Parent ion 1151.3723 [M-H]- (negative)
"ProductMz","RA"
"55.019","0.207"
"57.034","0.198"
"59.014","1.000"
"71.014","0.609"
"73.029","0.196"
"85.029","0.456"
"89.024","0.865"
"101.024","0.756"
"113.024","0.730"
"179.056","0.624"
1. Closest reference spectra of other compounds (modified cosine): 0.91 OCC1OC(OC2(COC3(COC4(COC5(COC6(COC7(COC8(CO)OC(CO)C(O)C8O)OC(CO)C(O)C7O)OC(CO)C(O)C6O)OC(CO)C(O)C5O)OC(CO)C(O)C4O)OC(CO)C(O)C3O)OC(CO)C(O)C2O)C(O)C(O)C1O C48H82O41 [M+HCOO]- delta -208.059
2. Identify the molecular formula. C42H72O36
3. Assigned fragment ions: 101.024 C4H5O3-; 89.024 C3H5O3-; 59.014 C2H3O2-
4. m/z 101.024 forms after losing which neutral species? C38H66O33
5. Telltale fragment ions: 113.024 = hexuronic-acid or hexose ring fragment, 59.014 = acetate or sugar cross-ring ion
6. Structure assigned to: 1-Kestoheptaose
7. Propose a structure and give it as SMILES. OCC1OC(COC2(CO)OC(CO)C(O)C2O)(OCC2(OCC3(OCC4(OCC5(OC6OC(CO)C(O)C(O)C6O)OC(CO)C(O)C5O)OC(CO)C(O)C4O)OC(CO)C(O)C3O)OC(CO)C(O)C2O)C(O)C1O
8. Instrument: Orbitrap ID-X, MSn scans merged into one pseudo-MS2
9. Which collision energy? NCE 20/40/45/60 merged
